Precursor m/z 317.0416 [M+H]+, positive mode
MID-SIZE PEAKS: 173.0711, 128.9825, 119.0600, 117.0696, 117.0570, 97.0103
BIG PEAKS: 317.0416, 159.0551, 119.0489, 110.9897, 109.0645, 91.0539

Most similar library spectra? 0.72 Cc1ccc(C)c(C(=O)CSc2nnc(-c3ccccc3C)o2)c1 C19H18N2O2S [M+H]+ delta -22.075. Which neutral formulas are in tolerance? C15H9F5S (-0.6 ppm), C14H12Cl2F2N2 (-0.7 ppm), C15H12N2O2S2 (+1.0 ppm), C23H8S (-1.1 ppm), C6H12F4N2O6S (-2.8 ppm); 47 CHNOPSFCl formulas within 5 ppm. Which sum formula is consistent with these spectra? C15H12N2O2S2. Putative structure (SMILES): Cc1cccc(-c2nnc(SCC(=O)c3cccs3)o2)c1. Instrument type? Orbitrap ID-X. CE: stepped or merged NCE 20/30/60.
